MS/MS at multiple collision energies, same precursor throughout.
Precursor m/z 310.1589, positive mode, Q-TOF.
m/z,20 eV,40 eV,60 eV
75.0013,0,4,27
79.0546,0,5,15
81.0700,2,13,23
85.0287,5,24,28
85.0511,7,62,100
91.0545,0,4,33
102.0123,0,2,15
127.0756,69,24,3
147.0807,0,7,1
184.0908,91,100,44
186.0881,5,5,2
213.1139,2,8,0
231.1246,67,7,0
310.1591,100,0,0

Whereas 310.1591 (C15H24N3O2S+) is the most intense fragment under gentle conditions, 85.0511 (C4H7NO+) prevails under harsh ones.
Q: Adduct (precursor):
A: [M+H]+
Q: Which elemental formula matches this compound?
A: C15H23N3O2S
Q: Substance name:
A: N-(5-cyclohexyl-1,3,4-thiadiazol-2-yl)-3-(oxolan-2-yl)propanamide
Q: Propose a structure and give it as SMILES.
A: O=C(CCC1CCCO1)Nc1nnc(C2CCCCC2)s1
